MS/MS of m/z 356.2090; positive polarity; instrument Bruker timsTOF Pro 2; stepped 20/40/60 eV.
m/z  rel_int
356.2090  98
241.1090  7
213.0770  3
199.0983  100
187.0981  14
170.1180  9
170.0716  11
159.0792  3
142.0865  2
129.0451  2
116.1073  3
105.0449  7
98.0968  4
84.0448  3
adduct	[M+H]+
formula	C19H25N5O2
name	1-(2,6-dimethylmorpholin-4-yl)-3-{[6-methyl-2-(pyridin-4-yl)pyrimidin-4-yl]amino}propan-1-one
smiles	Cc1cc(NCCC(=O)N2CC(C)OC(C)C2)nc(-c2ccncc2)n1
